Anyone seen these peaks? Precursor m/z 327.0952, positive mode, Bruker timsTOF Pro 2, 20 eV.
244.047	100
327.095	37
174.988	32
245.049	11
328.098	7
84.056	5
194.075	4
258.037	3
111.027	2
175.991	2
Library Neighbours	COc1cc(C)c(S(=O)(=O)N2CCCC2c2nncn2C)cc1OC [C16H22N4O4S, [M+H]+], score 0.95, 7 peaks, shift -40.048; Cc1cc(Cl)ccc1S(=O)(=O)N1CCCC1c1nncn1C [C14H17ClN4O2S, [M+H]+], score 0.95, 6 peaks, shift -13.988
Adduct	[M+H]+
Neutral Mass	326.0871
Formula	C13H18N4O2S2
Rdbe	7
Smiles	Cc1cc(C)c(S(=O)(=O)N2CCCC2c2nncn2C)s1
